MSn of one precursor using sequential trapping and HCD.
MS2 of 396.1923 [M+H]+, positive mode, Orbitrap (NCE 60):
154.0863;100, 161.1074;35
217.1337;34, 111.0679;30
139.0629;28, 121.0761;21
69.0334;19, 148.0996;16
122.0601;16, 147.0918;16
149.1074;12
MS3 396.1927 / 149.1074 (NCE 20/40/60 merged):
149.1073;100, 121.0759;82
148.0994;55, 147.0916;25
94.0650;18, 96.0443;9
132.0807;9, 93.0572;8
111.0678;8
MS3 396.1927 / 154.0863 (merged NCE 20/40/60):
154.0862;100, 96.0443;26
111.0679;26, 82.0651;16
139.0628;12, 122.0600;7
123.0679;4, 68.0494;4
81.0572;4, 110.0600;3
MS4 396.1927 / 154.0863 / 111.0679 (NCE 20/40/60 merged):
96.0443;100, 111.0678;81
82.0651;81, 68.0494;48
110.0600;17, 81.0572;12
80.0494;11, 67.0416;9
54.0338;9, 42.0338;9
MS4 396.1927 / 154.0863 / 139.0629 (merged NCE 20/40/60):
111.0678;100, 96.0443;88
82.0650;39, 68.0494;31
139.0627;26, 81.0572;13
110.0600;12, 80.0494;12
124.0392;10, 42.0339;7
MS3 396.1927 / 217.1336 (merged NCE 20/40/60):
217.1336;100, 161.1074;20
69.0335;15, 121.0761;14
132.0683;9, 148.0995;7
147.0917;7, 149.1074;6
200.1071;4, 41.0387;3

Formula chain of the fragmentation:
C22H26N3O4+, minus C13H13NO4 gives C9H13N2+
C22H26N3O4+, minus C14H14N2O2 gives C8H12NO2+, minus C2H3O gives C6H9NO+
C22H26N3O4+, minus C14H14N2O2 gives C8H12NO2+, minus CH3 gives C7H9NO2+
C22H26N3O4+, minus C9H9NO3 gives C13H17N2O+
formula	C22H25N3O4
smiles	COc1cc(NC(=O)Nc2ccc3c(c2)CCCN3C(=O)C2CC2)cc(OC)c1
